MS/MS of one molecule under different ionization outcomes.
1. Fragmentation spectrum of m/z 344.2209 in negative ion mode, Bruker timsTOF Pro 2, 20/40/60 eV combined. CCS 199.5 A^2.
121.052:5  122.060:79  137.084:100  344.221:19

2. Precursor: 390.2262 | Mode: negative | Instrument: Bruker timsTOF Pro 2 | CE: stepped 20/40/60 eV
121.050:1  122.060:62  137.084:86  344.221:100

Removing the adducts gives 345.2282 from 344.2209 as [M-H]-; 345.2280 from 390.2262 as [M+HCOO]-.
1. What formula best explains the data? C17H27N7O
2. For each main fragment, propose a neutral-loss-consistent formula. from the [M+HCOO]- precursor, 344.221 C17H26N7O-; 137.084 C6H9N4-
3. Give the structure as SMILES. Cc1nn(C(C)(C)C)cc1C(C)NC(=O)Nc1cnc(N(C)C)nc1
4. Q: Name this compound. 3-[1-(1-tert-butyl-3-methyl-1H-pyrazol-4-yl)ethyl]-1-[2-(dimethylamino)pyrimidin-5-yl]urea
